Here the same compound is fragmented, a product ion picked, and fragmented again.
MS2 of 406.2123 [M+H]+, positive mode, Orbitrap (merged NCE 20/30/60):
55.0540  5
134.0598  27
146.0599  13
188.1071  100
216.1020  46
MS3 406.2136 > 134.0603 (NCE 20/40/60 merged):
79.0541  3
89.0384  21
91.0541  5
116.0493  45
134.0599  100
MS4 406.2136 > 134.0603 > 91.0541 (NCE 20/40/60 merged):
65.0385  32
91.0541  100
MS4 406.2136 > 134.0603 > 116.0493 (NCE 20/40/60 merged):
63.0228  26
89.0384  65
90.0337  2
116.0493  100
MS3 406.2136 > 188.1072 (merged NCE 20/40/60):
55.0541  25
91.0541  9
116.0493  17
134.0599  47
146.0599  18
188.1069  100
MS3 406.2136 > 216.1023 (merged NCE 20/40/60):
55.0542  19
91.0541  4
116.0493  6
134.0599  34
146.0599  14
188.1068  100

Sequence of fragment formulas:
C24H28N3O3+ -(C16H20N2O2)-> C8H8NO+ -(CHNO)-> C7H7+
C24H28N3O3+ -(C16H20N2O2)-> C8H8NO+ -(H2O)-> C8H6N+
C24H28N3O3+ -(C12H14N2O2)-> C12H14NO+
C24H28N3O3+ -(C11H14N2O)-> C13H14NO2+
{"formula": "C24H27N3O3", "class": "Organic acids and derivatives / Carboxylic acids and derivatives", "smiles": "COc1ccc2[nH]cc(CCNC(=O)C(C(C)C)N3Cc4ccccc4C3=O)c2c1", "name": "EiM08-27874"}
